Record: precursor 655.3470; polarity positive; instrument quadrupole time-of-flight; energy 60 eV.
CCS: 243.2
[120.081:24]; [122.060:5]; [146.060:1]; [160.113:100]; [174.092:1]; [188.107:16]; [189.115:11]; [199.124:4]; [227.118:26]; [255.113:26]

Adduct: [2M+H]+
Neutral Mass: 327.1695
Formula: C17H21N5O2
Smiles: Cc1ccc(N2CCCC(n3cc(C(=O)N(C)C)nn3)C2=O)cc1
